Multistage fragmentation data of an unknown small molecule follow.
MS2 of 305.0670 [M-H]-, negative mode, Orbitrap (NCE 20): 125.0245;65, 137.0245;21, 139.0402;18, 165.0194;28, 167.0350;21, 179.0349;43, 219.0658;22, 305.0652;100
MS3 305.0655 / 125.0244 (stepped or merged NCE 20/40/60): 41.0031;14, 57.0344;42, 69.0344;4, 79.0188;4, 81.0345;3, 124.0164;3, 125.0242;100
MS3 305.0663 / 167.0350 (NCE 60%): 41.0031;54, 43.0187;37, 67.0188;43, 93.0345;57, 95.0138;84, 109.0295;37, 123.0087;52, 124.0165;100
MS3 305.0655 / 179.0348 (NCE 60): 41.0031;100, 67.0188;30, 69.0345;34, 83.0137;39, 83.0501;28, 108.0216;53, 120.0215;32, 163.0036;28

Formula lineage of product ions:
C15H13O7-, minus C9H8O4 gives C6H5O3-
C15H13O7-, minus C7H6O3 gives C8H7O4-
C15H13O7-, minus C6H6O3 gives C9H7O4-
Give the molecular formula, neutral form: C15H14O7. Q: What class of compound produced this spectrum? Phenylpropanoids and polyketides > Flavonoids > Flavans. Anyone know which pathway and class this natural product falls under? Shikimates and Phenylpropanoids / Flavonoids / Flavan-3-ols. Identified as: (+)-epigallocatechin. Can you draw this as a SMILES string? c1(O)cc(O)cc2c1CC(O)C(c1cc(O)c(O)c(O)c1)O2. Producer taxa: Camellia sinensis, Vitis vinifera, Acacia mearnsii, Vicia faba and 149 more.
